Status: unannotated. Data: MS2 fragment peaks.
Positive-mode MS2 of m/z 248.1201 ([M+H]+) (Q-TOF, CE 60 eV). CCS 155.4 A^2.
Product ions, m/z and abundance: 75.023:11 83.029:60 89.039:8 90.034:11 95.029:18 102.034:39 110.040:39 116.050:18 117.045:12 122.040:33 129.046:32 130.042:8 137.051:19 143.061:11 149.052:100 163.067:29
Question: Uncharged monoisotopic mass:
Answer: 247.1121
Question: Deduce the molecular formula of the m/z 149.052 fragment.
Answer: C8H6FN2+
Question: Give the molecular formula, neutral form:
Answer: C13H14FN3O
Question: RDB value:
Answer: 8
Question: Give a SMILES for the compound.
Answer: C1CC1NC(=O)CCc1nc2c(F)cccc2[nH]1
